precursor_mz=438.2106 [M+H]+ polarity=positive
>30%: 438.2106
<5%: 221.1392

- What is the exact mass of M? 437.2039
- Formulas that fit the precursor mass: C21H26F3N5O2 (-1.2 ppm), C18H35N3O5S2 (+3.5 ppm), C14H31F3N5O5P (+4.2 ppm); 64 CHNOPSFCl formulas within 5 ppm
- Molecular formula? C21H26F3N5O2
- Fragmentation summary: 221.1392 C11H17N4O+
- Annotated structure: Cc1nc(N2CCOCC2)cc(N2CCN(Cc3ccc(OC(F)(F)F)cc3)CC2)n1
- Instrument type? Orbitrap ID-X
- CE: NCE 20
